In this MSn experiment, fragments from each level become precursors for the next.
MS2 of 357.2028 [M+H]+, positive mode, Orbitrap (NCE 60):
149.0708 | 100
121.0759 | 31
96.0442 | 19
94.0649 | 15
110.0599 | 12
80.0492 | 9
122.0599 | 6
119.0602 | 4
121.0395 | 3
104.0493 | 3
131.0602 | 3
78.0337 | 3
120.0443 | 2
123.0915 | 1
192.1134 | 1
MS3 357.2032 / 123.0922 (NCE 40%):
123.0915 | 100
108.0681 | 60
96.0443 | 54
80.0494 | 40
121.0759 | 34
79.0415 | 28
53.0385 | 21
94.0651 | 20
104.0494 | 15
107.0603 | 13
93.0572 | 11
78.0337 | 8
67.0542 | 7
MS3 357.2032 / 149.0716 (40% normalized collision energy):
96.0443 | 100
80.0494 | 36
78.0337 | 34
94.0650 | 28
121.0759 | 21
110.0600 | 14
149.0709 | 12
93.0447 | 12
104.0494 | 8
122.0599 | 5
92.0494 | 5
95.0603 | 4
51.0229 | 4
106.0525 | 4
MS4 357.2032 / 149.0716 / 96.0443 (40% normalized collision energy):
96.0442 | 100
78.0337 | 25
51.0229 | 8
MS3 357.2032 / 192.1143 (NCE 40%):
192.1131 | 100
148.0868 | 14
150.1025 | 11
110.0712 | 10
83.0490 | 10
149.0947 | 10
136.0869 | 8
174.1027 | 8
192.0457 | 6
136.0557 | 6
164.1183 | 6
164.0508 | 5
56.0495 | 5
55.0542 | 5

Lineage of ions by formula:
C18H25N6O2+, minus C11H14N4O2 gives C7H11N2+
C18H25N6O2+, minus C10H16N4O gives C8H9N2O+, minus C3H3N gives C5H6NO+
1. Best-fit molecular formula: C18H24N6O2
2. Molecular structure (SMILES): CN(C)c1ncccc1C(=O)NCC1CCC(c2nc(C3CC3)n[nH]2)O1
